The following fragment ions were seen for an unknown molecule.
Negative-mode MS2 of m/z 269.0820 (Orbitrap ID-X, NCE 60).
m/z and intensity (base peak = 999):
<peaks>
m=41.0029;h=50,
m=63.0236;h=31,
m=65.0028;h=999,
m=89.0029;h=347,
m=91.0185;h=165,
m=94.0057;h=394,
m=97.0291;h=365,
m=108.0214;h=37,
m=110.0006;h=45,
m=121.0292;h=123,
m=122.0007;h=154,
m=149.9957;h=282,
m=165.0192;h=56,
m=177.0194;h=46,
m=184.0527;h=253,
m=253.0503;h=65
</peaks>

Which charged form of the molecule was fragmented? [M-H]-
Neutral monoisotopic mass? 270.0892
Peak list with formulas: 184.0527 C12H8O2-; 149.9957 C7H2O4-; 122.0007 C6H2O3-; 121.0292 C7H5O2-; 97.0291 C5H5O2-; 94.0057 C5H2O2-; 91.0185 C6H3O-; 89.0029 C6HO-
Fragment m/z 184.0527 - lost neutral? C4H5O2
Formula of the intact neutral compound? C16H14O4
Moieties: ketone, phenol, methoxy, benzene ring
Structure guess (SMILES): O1c2cc(O)cc(OC)c2C(=O)CC1c1ccccc1
Which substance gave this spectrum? Alpinetin
Biological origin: Boesenbergia rotunda, Alpinia mutica, Mikania micrantha, Etlingera elatior, among others
